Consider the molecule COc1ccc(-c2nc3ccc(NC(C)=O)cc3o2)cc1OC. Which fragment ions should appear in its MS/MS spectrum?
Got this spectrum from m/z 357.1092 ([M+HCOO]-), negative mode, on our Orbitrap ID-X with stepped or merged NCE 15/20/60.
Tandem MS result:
# Peak m/z,Height [%]
44.9976,61
266.0334,45
281.0571,32
311.1038,100
